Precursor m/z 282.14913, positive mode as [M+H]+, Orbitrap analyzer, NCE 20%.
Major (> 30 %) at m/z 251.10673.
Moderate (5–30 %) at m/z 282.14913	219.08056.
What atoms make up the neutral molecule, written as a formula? C18H19NO2. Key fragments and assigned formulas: 251.10673 C17H15O2+, 219.08056 C16H11O+. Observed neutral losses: CH5N (methylamine) to 251.10673. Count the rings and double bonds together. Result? 10. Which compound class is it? Alkaloids and derivatives > Aporphines. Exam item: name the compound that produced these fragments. (-)-Lirinidine. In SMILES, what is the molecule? c1(O)c(OC)cc2c3c1-c1ccccc1CC3N(C)CC2. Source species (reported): Liriodendron tulipifera, Annona purpurea, Nelumbo nucifera and others.
